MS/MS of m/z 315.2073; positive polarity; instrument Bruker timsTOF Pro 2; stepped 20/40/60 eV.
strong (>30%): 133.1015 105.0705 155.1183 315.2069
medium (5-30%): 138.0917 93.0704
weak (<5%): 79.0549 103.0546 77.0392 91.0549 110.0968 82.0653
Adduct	[M+H]+
Neutral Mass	314.1994
Candidate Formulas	C11H28ClFN6O (+1.0 ppm), C19H26N2O2 (+1.9 ppm), C17H31O3P (-3.4 ppm), C12H23FN8O (+6.8 ppm), C17H25F3N2 (+9.7 ppm); 18 CHNOPSFCl formulas within 10 ppm
Formula	C19H26N2O2
Fragments	155.1183 C8H15N2O+; 138.0917 C8H12NO+; 133.1015 C10H13+; 105.0705 C8H9+; 103.0546 C8H7+; 93.0704 C7H9+; 79.0549 C6H7+; 77.0392 C6H5+
Smiles	Cc1ccccc1C(C)(C)C(=O)NC1CCC(=O)NC12CCC2
Name	2-methyl-2-(2-methylphenyl)-N-{6-oxo-5-azaspiro[3.5]nonan-9-yl}propanamide
